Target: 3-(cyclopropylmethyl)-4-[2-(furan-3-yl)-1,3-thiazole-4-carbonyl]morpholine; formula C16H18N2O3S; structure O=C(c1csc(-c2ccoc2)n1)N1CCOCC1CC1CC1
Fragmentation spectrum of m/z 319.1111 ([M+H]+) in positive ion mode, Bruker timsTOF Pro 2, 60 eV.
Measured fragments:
        Mass         Int.   assignment
    150.0010          100     C7H4NOS+
    177.9963           94    C8H4NO2S+
    106.0291           92      C6H4NO+
    122.0067           32      C6H4NS+
    177.0127           14    C8H5N2OS+
    118.0291           12
    149.0174           12     C7H5N2S+
     94.0292           11      C5H4NO+
